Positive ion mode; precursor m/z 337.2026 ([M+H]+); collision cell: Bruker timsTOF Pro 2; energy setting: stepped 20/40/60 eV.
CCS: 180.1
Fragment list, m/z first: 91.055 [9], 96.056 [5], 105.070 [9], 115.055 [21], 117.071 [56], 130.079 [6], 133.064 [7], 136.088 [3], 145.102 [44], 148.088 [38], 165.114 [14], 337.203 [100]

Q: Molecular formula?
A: C20H24N4O
Q: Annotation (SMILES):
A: Cc1ccccc1C1(C(=O)N2CCCC2c2ccc(N)nn2)CCC1
